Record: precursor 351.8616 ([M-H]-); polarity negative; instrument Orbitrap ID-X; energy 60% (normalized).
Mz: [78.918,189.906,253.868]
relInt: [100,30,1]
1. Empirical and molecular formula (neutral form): C8H5BrClN3O2S2
2. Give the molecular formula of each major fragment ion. 189.906 C5H2BrClN-; 78.918 Br-
3. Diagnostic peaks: 78.918 = bromide
4. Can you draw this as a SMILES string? O=S(=O)(Nc1nccs1)c1cnc(Cl)c(Br)c1
